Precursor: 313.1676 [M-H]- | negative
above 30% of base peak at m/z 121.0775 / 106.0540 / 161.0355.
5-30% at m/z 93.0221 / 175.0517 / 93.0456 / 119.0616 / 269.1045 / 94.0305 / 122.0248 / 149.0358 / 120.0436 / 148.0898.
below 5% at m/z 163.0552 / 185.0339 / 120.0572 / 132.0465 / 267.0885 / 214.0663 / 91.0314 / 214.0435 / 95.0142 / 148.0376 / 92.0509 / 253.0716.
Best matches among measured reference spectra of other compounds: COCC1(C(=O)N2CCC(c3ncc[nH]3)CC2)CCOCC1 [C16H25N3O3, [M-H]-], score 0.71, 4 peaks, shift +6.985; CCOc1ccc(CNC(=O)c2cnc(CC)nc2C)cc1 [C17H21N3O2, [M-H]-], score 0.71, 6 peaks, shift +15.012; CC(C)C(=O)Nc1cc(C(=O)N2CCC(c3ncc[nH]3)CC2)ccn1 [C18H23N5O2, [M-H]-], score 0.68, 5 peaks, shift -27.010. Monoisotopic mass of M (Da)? 314.1743. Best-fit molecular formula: C17H22N4O2. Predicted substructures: amide; pyridine; piperidine; imidazole. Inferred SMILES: CC(C)Oc1cncc(C(=O)N2CCC(c3ncc[nH]3)CC2)c1. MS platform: Bruker timsTOF Pro 2. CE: 60 eV. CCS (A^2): 184.1.
